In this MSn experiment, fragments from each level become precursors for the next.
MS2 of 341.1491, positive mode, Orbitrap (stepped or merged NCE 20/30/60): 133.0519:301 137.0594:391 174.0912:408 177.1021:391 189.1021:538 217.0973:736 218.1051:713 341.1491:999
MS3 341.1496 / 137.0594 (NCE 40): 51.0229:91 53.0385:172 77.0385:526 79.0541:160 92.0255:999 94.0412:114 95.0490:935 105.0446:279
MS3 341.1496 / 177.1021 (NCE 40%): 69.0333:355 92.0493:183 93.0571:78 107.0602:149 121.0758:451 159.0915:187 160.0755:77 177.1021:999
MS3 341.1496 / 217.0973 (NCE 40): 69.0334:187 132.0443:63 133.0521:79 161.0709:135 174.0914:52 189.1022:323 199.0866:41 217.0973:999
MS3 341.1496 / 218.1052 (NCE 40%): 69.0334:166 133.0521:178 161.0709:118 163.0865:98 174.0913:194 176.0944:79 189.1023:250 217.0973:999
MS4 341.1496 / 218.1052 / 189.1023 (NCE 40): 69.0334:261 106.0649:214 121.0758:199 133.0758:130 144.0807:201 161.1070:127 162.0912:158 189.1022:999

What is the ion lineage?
C19H21N2O4+, minus C11H12N2O2 gives C8H9O2+
C19H21N2O4+, minus C9H8O3 gives C10H13N2O+
C19H21N2O4+, minus C7H8O2 gives C12H13N2O2+
C19H21N2O4+, minus C7H7O2 gives C12H14N2O2+, minus CHO gives C11H13N2O+
Adduct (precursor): [M+H]+
Molecular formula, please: C19H20N2O4
Candidate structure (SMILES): COc1ccc(OCC(=O)Nc2ccc(N3CCCC3=O)cc2)cc1
